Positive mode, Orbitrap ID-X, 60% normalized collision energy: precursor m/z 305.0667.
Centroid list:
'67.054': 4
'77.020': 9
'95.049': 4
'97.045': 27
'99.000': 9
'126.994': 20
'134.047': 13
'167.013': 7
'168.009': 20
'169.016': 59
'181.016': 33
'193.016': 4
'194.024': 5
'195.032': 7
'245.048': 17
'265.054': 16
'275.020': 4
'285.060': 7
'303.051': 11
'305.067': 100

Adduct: [M+H]+
Candidate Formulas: C13H12ClF3N2O (+1.3 ppm), C9H5FN10O2 (+4.4 ppm), C13H9FN4O4 (-4.5 ppm); 36 CHNOPSFCl formulas within 5 ppm
Formula: C13H12ClF3N2O
Fragments: 245.048 C13H10ClN2O+, 181.016 C8H6ClN2O+, 169.016 C7H6ClN2O+, 168.009 C7H5ClN2O+, 97.045 C6H6F+
Rdbe: 7
Smiles: FC(F)(F)C1CCN(c2nc3ccc(Cl)cc3o2)CC1
